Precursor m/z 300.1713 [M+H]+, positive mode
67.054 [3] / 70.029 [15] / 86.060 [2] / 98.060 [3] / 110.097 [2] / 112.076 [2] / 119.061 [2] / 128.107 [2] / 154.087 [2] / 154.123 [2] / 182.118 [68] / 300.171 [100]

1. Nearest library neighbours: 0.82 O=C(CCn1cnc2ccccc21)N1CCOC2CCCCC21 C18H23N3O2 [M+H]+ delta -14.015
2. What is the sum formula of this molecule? C17H21N3O2
3. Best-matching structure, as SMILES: O=C(CCn1cnc2ccccc21)N1CCOC(C2CC2)C1
4. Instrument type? Bruker timsTOF Pro 2
5. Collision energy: stepped 20/40/60 eV
6. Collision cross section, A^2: 176.0
